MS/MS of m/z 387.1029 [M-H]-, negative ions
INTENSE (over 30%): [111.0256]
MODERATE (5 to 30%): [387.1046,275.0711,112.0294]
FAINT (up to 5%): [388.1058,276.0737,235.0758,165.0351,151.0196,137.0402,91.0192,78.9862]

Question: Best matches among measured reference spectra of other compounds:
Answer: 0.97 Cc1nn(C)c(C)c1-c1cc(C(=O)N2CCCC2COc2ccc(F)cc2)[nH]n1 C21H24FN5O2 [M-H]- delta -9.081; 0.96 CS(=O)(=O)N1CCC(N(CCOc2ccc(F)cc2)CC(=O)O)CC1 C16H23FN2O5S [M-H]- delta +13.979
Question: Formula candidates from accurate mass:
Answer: C16H21FN2O6S (-0.7 ppm), C12H23ClF5N2O2P (-1.0 ppm), C18H26FO2PS2 (+1.5 ppm), C13H18F2N8S2 (+9.8 ppm); 160 CHNOPSFCl formulas within 10 ppm
Question: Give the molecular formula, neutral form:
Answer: C16H21FN2O6S
Question: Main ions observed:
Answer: 275.0711 C10H15N2O5S-, 111.0256 C6H4FO-, 91.0192 C6H3O-
Question: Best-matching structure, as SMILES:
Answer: CS(=O)(=O)N1CCC(N(CC(=O)O)C(=O)COc2ccccc2F)CC1
Question: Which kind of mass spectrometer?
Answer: Bruker timsTOF Pro 2
Question: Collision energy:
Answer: 20/40/60 eV combined
Question: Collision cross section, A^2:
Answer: 185.2
